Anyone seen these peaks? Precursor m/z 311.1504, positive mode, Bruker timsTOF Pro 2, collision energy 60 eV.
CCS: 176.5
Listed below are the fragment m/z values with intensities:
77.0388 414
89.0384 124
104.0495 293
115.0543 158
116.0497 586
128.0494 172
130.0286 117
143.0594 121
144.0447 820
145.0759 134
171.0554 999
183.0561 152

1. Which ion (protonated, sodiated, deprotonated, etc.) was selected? [M+H]+
2. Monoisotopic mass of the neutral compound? 310.1430
3. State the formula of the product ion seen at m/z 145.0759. C9H9N2+
4. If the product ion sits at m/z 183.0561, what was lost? C6H12N2O
5. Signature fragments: 77.0388 = phenyl
6. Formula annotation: C17H18N4O2
7. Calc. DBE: 11
8. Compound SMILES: N#CCCn1ncc(C(=O)NC2CC(O)C2)c1-c1ccccc1
